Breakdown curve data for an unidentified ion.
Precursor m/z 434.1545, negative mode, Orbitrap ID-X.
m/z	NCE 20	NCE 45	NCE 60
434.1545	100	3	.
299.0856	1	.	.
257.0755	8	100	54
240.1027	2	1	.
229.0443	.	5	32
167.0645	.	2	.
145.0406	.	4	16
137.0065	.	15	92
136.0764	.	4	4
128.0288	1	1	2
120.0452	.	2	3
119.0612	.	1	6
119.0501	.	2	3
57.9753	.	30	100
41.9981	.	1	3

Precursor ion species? [M-H]-. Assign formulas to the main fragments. 257.0755 C14H13N2OS-, 229.0443 C12H9N2OS-. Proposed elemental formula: C24H25N3O3S. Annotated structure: COc1ccccc1CCNC(=O)C1CCCc2sc(NC(=O)c3ccccc3)nc21.
